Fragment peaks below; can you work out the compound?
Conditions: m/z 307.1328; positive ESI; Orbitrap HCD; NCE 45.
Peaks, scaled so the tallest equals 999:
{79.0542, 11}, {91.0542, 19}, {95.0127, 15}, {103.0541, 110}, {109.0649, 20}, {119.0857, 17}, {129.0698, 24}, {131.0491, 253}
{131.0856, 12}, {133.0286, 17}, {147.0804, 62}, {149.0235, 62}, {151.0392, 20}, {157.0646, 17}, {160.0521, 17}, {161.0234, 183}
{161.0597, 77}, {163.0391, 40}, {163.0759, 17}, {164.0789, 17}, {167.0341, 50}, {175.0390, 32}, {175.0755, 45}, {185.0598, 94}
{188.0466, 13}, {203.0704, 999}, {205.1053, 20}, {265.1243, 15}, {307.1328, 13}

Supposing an [M+H]+ ion, M works out to 307.1328 - 1.0073 = 306.1255 Da.
For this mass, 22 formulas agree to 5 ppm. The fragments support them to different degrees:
C20H18O3 -0.2 ppm, 95%
C17H19FO4 -4.0 ppm, 97%
C8H21F2N4O4P -4.3 ppm, 84%
Tied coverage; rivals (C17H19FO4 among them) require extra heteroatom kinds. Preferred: C20H18O3, -0.2 ppm, RDBE 12.
Observed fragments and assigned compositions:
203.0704 C12H11O3+, loss of C8H8
185.0598 C12H9O2+, loss of C8H10O
161.0597 C10H9O2+, loss of C10H10O
161.0234 C9H5O3+, loss of C11H14
147.0804 C10H11O+, loss of C10H8O2
131.0491 C9H7O+, loss of C11H12O2
103.0541 C8H7+, loss of C12H12O3
NP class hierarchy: Shikimates and Phenylpropanoids; Flavonoids
Organisms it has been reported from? Pongamia pinnata, Lonchocarpus sericeus, Lonchocarpus guatemalensis, among others
Result: lonchocarpin | C20H18O3 | c1cc(C(=O)C=Cc2ccccc2)c(O)c2c1OC(C)(C)C=C2
